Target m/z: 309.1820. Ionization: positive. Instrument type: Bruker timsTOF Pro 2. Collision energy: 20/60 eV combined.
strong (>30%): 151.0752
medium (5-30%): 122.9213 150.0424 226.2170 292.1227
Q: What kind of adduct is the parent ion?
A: [M+H]+
Q: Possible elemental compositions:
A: C9H24N8O2S (+1.4 ppm), C14H29FN2S2 (-2.9 ppm), C16H24N2O4 (+3.6 ppm), C12H26FN4O2P (-9.8 ppm); 24 CHNOPSFCl formulas within 10 ppm
Q: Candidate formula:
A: C16H24N2O4
Q: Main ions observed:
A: 151.0752 C9H11O2+
Q: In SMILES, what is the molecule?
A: CCOc1ccc(C(C)NC(=O)N2CCCCO2)cc1OC
Q: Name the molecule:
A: N-[1-(4-ethoxy-3-methoxyphenyl)ethyl]-1,2-oxazinane-2-carboxamide
